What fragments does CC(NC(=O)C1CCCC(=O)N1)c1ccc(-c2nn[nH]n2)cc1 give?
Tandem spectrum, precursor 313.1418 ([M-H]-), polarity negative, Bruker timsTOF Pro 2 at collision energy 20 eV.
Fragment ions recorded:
above 30% of base peak at m/z 141.0665 [C6H9N2O2-] / 313.1425 [C15H17N6O2-].
5-30% at m/z 143.0613 / 285.1367 [C15H17N4O2-].
below 5% at m/z 123.0559 [C6H7N2O-].
